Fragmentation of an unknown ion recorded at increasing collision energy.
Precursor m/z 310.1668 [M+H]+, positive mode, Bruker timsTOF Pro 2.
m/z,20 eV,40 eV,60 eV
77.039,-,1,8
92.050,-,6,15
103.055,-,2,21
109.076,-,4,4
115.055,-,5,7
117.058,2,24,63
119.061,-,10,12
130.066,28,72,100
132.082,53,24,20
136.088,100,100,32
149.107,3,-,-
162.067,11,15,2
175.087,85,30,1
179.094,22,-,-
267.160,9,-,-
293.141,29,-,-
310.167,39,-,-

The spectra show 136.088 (C7H10N3+) as the strongest signal at low energy, with 130.066 (C9H8N+) taking its place at high energy.
formula	C17H19N5O
name	3-[cyclopropyl(pyridin-4-yl)methyl]-1-(6-cyclopropylpyridazin-3-yl)urea
smiles	N(C(=O)Nc1ccc(C2CC2)nn1)C(c1ccncc1)C1CC1
